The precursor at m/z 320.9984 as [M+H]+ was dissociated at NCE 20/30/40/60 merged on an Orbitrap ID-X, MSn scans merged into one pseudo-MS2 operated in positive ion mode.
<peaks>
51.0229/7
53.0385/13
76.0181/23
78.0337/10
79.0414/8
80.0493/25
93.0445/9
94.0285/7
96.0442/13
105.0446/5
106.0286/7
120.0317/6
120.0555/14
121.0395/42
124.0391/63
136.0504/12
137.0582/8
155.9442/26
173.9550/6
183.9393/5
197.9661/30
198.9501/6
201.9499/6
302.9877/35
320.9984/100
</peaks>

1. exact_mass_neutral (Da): 319.9909
2. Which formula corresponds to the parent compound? C12H9BrN4O2
3. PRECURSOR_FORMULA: C12H10BrN4O2+
4. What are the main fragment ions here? 302.9877 C12H8BrN4O+; 197.9661 C6H5BrN3+; 155.9442 C5H3BrN+; 136.0504 C6H6N3O+; 121.0395 C6H5N2O+; 120.0555 C6H6N3+; 80.0493 C5H6N+; 76.0181 C5H2N+
5. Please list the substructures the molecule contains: amide, pyridine, aryl bromide
6. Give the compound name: 5-bromo-N'-(3-pyridinylcarbonyl)nicotinohydrazide
7. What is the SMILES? Brc1cncc(C(=O)NNC(=O)c2cccnc2)c1
